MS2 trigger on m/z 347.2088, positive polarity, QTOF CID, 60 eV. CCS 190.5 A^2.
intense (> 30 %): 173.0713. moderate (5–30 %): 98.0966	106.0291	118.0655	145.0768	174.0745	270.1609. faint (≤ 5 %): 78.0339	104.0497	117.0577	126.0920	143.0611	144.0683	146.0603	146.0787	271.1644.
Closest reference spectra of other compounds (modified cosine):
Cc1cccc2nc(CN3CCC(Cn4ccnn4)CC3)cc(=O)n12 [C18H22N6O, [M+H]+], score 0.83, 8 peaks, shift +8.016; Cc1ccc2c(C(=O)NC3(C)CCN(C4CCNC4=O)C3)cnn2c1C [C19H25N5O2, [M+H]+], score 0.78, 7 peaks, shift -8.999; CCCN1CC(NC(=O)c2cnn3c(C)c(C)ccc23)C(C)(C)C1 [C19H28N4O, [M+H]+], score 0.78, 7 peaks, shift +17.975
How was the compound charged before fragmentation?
[M+H]+
Monoisotopic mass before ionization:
346.2005
Molecular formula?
C18H26N4O3
Write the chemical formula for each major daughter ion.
270.1609 C16H20N3O+; 173.0713 C10H9N2O+; 145.0768 C9H9N2+
Top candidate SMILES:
COC1CC(C(N)=O)N(c2ccc(C(=O)N3CCC(C)CC3)cn2)C1
Title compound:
(2S,4S)-4-methoxy-1-[5-(4-methylpiperidine-1-carbonyl)pyridin-2-yl]pyrrolidine-2-carboxamide
